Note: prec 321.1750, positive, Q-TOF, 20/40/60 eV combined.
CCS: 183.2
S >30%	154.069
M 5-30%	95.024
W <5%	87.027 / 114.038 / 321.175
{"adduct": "[M+H]+", "formula": "C16H24N4OS", "fragments": "154.069 C8H12NS+; 95.024 C4H3N2O+", "smiles": "Cc1nc(C(C)(C)NC(=O)c2cnn(C(C)(C)C)c2)sc1C", "name": "1-tert-butyl-N-[2-(4,5-dimethyl-1,3-thiazol-2-yl)propan-2-yl]-1H-pyrazole-4-carboxamide"}
